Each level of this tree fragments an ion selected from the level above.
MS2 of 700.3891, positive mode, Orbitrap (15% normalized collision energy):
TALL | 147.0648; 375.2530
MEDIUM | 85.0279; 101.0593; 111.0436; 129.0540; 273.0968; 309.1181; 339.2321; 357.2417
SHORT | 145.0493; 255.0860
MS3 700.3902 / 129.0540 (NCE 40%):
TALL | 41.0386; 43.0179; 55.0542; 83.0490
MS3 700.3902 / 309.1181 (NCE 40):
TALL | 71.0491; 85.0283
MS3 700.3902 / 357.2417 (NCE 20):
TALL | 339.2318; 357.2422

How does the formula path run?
C35H58NO13+, minus C29H49NO10 gives C6H9O3+
C35H58NO13+, minus C23H37NO4 gives C12H21O9+
C35H58NO13+, minus C12H25NO10 gives C23H33O3+
Q: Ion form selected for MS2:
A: [M+NH4]+
Q: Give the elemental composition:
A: C35H54O13
Q: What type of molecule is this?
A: Steroid lactones
Q: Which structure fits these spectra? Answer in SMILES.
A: CC1OC(OC2CCC3(C)C(CCC4C3CCC3(C)C(C5=CC(=O)OC5)CCC43O)C2)C(OC2OC(CO)C(O)C(O)C2O)C(O)C1O
Q: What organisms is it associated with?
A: Digitalis lanata
